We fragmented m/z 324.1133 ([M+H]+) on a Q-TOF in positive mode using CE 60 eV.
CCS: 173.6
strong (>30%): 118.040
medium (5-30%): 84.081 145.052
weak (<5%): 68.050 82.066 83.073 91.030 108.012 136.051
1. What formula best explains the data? C13H17N5O3S
2. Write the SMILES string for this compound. CS(=O)(=O)N1CCCC(NC(=O)c2ccc3nc[nH]c3n2)C1
3. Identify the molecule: N-(1-methanesulfonylpiperidin-3-yl)-3H-imidazo[4,5-b]pyridine-5-carboxamide
